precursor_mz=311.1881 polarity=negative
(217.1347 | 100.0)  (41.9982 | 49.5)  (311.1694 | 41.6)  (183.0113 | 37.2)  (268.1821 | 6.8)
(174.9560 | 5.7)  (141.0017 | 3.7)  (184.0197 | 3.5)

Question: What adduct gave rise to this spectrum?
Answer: [M-H]-
Question: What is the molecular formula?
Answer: C18H24N4O
Question: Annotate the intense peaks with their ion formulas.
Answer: 217.1347 C13H17N2O-; 41.9982 CNO-
Question: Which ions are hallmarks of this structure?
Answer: 41.9982 = cyanate
Question: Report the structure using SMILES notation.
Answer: Cc1[nH]ncc1CNC(=O)NC1CCC(c2ccccc2)CC1
Question: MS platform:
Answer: Orbitrap ID-X
Question: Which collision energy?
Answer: stepped or merged NCE 20/30/60
